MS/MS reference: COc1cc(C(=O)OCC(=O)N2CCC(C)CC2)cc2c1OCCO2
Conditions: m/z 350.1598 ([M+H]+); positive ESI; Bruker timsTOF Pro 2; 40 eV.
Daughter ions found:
(193.050 : 100.0) (C10H9O4+);(165.055 : 25.5) (C9H9O3+);(137.024 : 7.3) (C7H5O3+);(109.029 : 2.0) (C6H5O2+);(107.013 : 4.1) (C6H3O2+)
